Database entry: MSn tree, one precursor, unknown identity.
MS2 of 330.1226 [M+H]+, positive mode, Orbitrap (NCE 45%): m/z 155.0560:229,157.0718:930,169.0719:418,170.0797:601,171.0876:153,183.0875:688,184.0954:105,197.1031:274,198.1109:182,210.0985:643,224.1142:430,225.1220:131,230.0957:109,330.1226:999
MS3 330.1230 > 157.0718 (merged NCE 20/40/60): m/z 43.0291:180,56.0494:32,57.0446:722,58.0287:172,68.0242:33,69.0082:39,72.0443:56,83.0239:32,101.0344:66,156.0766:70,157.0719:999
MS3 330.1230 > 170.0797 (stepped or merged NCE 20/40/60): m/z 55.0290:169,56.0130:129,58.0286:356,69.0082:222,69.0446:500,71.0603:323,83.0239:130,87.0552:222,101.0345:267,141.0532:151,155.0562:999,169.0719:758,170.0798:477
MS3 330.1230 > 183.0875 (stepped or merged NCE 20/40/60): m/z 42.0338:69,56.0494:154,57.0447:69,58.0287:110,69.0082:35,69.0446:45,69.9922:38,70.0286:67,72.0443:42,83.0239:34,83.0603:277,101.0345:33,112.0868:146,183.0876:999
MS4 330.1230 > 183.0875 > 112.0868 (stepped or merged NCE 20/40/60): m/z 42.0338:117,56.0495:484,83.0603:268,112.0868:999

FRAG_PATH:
C12H20N5O4S+ -(C7H11NO2S)-> C5H9N4O2+
C12H20N5O4S+ -(C6H10NO2S)-> C6H10N4O2+
C12H20N5O4S+ -(C5H9NO2S)-> C7H11N4O2+
1. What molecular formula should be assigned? C12H19N5O4S
2. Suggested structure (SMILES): COc1nc(OC)nc(N2CCN(S(=O)(=O)C3CC3)CC2)n1
3. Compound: 2-[4-(cyclopropanesulfonyl)piperazin-1-yl]-4,6-dimethoxy-1,3,5-triazine
